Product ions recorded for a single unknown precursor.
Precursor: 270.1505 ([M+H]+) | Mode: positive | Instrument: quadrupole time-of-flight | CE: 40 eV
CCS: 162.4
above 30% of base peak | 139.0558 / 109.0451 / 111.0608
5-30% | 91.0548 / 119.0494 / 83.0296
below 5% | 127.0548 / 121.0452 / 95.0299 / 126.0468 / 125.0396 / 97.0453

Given [M+H]+, one obtains M = 270.1505 - 1.0073 = 269.1432 Da.
Of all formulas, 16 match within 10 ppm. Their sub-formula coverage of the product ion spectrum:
C14H20FNO3 +1.9 ppm, 97%
C12H17F2N5 -7.4 ppm, 59%
C9H23N3O4S +8.5 ppm, 85%
Peak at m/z 95.0299: consistent with C6H4F+ from C14H20FNO3, impossible for C9H23N3O4S.
C14H20FNO3 accounts for the largest share of fragment intensity and is selected (+1.9 ppm, RDBE 5).
Product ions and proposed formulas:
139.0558 C8H8FO+, loss of C6H13NO2
119.0494 C8H7O+, loss of C6H14FNO2
111.0608 C7H8F+, loss of C7H13NO3
109.0451 C7H6F+, loss of C7H15NO3; fluorobenzyl
83.0296 C5H4F+, loss of C9H17NO3
The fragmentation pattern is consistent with c1cc(C)cc(OCC(=O)NC(C)(CC)CO)c1F, formula C14H20FNO3.
